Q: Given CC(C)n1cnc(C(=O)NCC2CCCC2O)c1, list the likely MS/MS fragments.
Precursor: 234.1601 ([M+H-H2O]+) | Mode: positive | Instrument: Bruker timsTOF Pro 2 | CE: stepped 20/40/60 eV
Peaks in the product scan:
[68.0132, 4%] C3H2NO+
[81.0706, 5%] C6H9+
[94.0400, 4%] C4H4N3+
[95.0243, 95%] C4H3N2O+
[137.0715, 100%] C7H9N2O+
[154.0980, 25%] C7H12N3O+
[166.0980, 20%] C8H12N3O+
[234.1604, 51%] C13H20N3O+
